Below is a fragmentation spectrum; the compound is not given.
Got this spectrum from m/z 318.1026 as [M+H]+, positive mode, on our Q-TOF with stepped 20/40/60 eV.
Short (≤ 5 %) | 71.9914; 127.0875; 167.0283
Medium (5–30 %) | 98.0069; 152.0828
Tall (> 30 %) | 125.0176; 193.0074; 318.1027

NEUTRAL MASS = 317.0946
FRAGMENTS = 193.0074 C8H5N2O2S+; 152.0828 C7H10N3O+; 125.0176 C5H5N2S+
FORMULA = C14H15N5O2S
GROUPS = amide, pyrazole, thiazole, pyrimidine
SMILES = Cc1cn2c(=O)c(C(=O)Nc3c(C)c(C)nn3C)cnc2s1
NAME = 2-methyl-5-oxo-N-(1,3,4-trimethyl-1H-pyrazol-5-yl)-5H-[1,3]thiazolo[3,2-a]pyrimidine-6-carboxamide
